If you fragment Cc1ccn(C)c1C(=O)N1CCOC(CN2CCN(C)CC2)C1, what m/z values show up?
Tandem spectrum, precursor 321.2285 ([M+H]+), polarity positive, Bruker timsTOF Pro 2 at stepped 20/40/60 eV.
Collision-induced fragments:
122.0605 100 = C7H8NO+
321.2293 56 = C17H29N4O2+
94.0653 7 = C6H8N+
226.1557 6 = C11H20N3O2+
77.0387 3 = C6H5+
113.1078 3 = C6H13N2+
221.1288 2 = C12H17N2O2+
67.0542 2 = C5H7+
93.0575 2 = C6H7N+
70.0652 2 = C4H8N+
Ion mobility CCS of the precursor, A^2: 171.7
